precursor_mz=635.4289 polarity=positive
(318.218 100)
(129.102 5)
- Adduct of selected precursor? [2M+H]+
- Empirical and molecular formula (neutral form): C18H27N3O2
- Composition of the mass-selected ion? C36H55N6O4+
- Which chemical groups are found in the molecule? lactam, urea, benzene ring
- Structure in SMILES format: Cc1cc(C)cc(CC(C)NC(=O)NC2CCC(=O)N(C)C2)c1
- Which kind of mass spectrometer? Bruker timsTOF Pro 2
- CE: 20 eV
- Collision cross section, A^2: 249.3
